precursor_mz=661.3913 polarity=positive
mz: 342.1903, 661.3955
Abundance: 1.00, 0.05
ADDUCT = [2M+Na]+
NEUTRAL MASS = 319.2008
FORMULA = C16H25N5O2
FRAGMENTS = 342.1903 C16H25N5NaO2+
INSTRUMENT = Bruker timsTOF Pro 2
COLLISION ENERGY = stepped 20/40/60 eV
CCS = 239.7
